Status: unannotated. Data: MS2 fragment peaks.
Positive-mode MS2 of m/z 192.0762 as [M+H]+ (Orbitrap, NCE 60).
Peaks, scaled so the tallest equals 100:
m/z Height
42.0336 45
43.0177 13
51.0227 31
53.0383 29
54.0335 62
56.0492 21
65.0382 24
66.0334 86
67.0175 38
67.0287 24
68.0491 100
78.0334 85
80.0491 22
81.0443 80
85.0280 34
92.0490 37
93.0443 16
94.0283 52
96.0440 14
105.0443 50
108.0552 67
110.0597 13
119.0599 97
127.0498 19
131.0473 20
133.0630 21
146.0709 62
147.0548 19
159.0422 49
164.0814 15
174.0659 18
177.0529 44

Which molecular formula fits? C9H9N3O2. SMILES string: Cc1cc2ncc(C(=O)O)c(C)n2n1. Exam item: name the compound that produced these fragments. 2,7-dimethylpyrazolo[1,5-a]pyrimidine-6-carboxylic acid.
